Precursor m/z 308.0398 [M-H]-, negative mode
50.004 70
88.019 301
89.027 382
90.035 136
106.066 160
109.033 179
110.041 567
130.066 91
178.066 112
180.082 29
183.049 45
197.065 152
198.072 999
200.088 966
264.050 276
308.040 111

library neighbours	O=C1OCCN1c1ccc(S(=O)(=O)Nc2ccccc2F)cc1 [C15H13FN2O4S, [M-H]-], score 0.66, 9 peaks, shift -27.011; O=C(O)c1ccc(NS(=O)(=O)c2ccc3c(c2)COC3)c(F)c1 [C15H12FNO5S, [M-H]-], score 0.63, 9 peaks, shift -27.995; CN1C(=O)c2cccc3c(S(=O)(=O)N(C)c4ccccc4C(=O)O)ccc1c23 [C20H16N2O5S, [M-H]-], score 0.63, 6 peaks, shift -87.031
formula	C14H12FNO4S
smiles	Cc1cccc(S(=O)(=O)Nc2ccc(C(=O)O)c(F)c2)c1
instrument	Orbitrap ID-X, MSn scans merged into one pseudo-MS2
collision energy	stepped or merged NCE 20/40/45/60
